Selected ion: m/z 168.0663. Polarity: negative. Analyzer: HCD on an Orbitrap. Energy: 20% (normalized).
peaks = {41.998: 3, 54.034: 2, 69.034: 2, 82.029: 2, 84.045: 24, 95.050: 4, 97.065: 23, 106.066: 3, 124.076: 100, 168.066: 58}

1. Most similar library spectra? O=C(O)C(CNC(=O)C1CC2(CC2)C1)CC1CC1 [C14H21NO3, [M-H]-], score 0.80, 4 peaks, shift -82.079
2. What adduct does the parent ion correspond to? [M-H]-
3. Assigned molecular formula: C8H11NO3
4. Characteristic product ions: 41.998 = cyanate
5. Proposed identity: 1-(cyclopropylcarbamoyl)cyclopropane-1-carboxylic acid
6. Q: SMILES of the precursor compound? O=C(O)C1(C(=O)NC2CC2)CC1
